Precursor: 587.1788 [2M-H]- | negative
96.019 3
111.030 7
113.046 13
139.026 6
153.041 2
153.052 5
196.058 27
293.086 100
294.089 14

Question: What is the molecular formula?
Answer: C13H12F2N4O2
Question: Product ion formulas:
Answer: 293.086 C13H11F2N4O2-; 196.058 C10H8F2NO-; 139.026 C4H3N4O2-; 113.046 C3H5N4O-; 111.030 C3H3N4O-
Question: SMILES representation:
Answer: C1C(C(=O)NCc2n[nH]c(=O)[nH]2)C1c1ccc(F)c(F)c1
Question: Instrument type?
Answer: Bruker timsTOF Pro 2
Question: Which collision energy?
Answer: 60 eV
Question: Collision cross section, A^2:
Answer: 214.0
